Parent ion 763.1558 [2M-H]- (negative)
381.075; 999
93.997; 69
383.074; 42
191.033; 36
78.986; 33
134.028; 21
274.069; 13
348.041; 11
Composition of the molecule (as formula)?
C17H19FN2O3S2
Moieties:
amide; sulfonamide; benzene ring; pyrrolidine; thiophene; aryl fluoride
Molecular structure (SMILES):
Cc1cc(C(=O)N2CCC(NS(C)(=O)=O)C2)sc1-c1ccc(F)cc1
Which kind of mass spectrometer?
Bruker timsTOF Pro 2
Collision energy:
60 eV
CCS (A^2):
260.1
